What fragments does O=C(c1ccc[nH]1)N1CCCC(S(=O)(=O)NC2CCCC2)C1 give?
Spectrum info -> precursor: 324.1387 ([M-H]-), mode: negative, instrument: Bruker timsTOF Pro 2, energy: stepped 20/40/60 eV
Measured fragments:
63.9628 (133)(O2S-) 64.9703 (99)(HO2S-) 109.0409 (217)(C5H5N2O-) 148.0437 (704)(C5H10NO2S-) 175.0873 (152)(C10H11N2O-) 214.0909 (127)(C10H16NO2S-) 231.1171 (138)(C10H19N2O2S-) 324.1391 (999)(C15H22N3O3S-)
CCS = 172.1
